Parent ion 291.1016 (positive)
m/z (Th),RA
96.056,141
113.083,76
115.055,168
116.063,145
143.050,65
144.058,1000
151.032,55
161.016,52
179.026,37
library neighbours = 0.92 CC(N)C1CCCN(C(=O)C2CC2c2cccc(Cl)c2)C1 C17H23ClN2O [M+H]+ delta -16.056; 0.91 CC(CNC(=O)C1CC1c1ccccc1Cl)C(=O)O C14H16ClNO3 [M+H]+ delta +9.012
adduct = [M+H]+
neutral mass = 290.0934
candidate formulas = C12H20ClN2O2P (-2.6 ppm), C14H15ClN4O (+3.0 ppm), C7H12ClFN10 (+8.4 ppm), C17H11FN4 (-8.4 ppm); 46 CHNOPSFCl formulas within 10 ppm
formula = C14H15ClN4O
fragments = 116.063 C9H8+; 115.055 C9H7+; 96.056 C4H6N3+
groups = amide; benzene ring; aryl chloride
smiles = Cc1nc(CNC(=O)C2CC2c2ccc(Cl)cc2)n[nH]1
instrument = Bruker timsTOF Pro 2
collision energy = 40 eV
